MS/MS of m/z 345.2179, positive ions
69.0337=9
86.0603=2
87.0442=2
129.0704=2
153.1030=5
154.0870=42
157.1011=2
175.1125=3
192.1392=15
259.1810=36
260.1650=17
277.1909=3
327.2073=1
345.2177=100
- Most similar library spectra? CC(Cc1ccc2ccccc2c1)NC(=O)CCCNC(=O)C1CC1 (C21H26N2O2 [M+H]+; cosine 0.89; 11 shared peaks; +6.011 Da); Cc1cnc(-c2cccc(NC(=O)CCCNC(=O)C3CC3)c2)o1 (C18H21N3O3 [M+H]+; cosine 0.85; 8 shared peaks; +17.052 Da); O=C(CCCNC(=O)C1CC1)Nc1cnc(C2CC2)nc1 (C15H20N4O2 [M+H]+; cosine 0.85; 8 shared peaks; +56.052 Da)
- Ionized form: [M+H]+
- Calculate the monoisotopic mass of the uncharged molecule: 344.2100
- Predicted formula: C20H28N2O3
- Assigned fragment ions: 260.1650 C16H22NO2+; 259.1810 C16H23N2O+; 154.0870 C8H12NO2+
- The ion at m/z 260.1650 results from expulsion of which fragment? C4H7NO
- Structure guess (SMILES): O=C(CCCNC(=O)C1CC1)NCC1(c2ccccc2)CCOCC1
- Identify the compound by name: 4-(cyclopropylformamido)-N-[(4-phenyloxan-4-yl)methyl]butanamide
- MS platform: Bruker timsTOF Pro 2
- Collision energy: 20 eV
- Collision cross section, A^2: 188.9
